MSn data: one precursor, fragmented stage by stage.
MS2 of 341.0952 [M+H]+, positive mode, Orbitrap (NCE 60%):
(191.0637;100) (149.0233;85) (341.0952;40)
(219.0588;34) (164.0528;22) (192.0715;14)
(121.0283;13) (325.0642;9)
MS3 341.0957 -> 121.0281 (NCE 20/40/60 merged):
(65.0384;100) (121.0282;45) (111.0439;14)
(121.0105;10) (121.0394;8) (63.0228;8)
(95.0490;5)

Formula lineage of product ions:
C18H17N2O3S+ -(C11H12N2OS)-> C7H5O2+
{"formula": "C18H16N2O3S", "smiles": "Cc1nc2sc(C(=O)c3ccc4c(c3)OCO4)c(N)c2c(C)c1C", "name": "(3-amino-4,5,6-trimethylthieno[2,3-b]pyridin-2-yl)(1,3-benzodioxol-5-yl)methanone"}
